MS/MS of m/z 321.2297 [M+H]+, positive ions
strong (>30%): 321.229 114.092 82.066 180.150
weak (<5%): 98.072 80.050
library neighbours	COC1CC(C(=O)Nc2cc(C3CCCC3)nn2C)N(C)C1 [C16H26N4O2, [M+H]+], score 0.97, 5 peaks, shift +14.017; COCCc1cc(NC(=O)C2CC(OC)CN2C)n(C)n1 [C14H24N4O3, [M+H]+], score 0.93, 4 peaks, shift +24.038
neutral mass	320.2212
formula	C17H28N4O2
rdbe	6
smiles	COC1CC(C(=O)Nc2cc(C3CCCCC3)nn2C)N(C)C1
instrument	Bruker timsTOF Pro 2
collision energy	20/40/60 eV combined
ccs	182.9
